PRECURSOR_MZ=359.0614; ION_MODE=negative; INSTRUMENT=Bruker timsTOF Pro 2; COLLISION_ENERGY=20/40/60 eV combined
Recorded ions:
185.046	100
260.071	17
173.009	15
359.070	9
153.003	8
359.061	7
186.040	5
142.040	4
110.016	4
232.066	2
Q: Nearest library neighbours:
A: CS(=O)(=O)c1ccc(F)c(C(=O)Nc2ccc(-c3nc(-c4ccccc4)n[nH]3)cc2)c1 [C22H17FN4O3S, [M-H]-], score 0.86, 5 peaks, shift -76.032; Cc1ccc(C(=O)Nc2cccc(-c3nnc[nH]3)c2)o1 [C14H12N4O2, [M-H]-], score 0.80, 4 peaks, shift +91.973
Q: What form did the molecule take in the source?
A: [M-H]-
Q: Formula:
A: C16H13FN4O3S
Q: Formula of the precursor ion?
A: C16H12FN4O3S-
Q: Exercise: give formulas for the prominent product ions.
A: 185.046 C9H5N4O-, 173.009 C7H6FO2S-, 142.040 C8H4N3-
Q: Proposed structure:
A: S(C)(=O)(=O)c1ccc(F)c(C(=O)Nc2cccc(-c3nnc[nH]3)c2)c1
Q: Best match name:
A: 2-fluoro-5-methanesulfonyl-N-[3-(4H-1,2,4-triazol-3-yl)phenyl]benzamide
